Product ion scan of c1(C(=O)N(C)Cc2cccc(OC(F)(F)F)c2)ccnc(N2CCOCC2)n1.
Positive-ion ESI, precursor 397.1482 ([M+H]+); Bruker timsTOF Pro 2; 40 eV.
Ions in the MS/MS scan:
peak_mz = 109.0454; height = 77
peak_mz = 162.0669; height = 33
peak_mz = 164.0824; height = 94; annotation = C8H10N3O+
peak_mz = 175.0373; height = 1000; annotation = C8H6F3O+
peak_mz = 203.0933; height = 33; annotation = C10H11N4O+
peak_mz = 221.1039; height = 31; annotation = C10H13N4O2+
peak_mz = 338.1121; height = 64; annotation = C16H15F3N3O2+
Ion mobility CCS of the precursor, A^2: 185.7
